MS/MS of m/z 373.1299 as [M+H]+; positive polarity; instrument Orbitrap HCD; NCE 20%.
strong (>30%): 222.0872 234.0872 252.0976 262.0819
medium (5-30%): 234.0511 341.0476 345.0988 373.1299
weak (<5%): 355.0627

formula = C18H17FN4O4
smiles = CCOc1ccnc2c1c(=O)n(CC(=O)Nc1ccccc1F)c(=O)n2C
